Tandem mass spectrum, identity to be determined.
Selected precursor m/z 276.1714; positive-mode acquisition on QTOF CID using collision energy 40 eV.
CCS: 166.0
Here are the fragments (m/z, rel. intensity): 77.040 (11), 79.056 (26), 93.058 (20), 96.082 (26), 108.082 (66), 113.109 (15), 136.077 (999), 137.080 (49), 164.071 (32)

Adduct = [M+H]+
Formula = C15H21N3O2
Name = rac-3-{2-[(1R,5S)-1-amino-3-azabicyclo[3.2.0]heptan-3-yl]-2-oxoethyl}-4,6-dimethyl-1,2-dihydropyridin-2-one
Smiles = Cc1cc(C)c(CC(=O)N2CC3CCC3(N)C2)c(=O)[nH]1
